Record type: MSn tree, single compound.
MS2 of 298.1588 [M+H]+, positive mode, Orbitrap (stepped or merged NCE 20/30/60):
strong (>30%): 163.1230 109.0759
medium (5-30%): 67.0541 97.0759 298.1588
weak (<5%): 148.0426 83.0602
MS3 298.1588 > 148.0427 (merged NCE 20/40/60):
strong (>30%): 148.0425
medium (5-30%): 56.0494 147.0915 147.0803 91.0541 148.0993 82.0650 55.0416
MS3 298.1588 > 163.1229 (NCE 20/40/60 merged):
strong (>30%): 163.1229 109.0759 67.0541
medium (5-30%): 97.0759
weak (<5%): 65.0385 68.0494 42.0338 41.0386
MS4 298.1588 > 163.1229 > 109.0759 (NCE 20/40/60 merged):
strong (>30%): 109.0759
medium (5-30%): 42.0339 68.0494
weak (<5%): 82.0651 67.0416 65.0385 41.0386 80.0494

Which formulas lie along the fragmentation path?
C14H24N3O2S+ -(C9H14N2)-> C5H10NO2S+
C14H24N3O2S+ -(C4H9NO2S)-> C10H15N2+ -(C4H6)-> C6H9N2+
Question: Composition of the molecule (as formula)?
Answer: C14H23N3O2S
Question: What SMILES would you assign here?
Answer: Cn1cc(CN2CCS(=O)(=O)CC2)c(C2CCCC2)n1
